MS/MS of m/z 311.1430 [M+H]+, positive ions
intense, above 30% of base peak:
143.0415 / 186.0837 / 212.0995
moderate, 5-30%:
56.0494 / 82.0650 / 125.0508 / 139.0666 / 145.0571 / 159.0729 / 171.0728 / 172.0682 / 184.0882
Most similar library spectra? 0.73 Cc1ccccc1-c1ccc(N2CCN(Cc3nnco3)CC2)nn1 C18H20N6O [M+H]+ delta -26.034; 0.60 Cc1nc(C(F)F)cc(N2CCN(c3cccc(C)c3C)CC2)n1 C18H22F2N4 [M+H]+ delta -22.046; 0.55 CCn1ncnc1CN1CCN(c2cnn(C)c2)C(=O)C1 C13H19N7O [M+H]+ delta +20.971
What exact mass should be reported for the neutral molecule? 310.1354
So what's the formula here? C13H16F2N6O
rdbe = 8
Give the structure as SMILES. C1CN(c2cc(C(F)F)nc(C)n2)CCN1Cc1ncon1
Which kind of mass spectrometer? Orbitrap ID-X
CE: NCE 60%
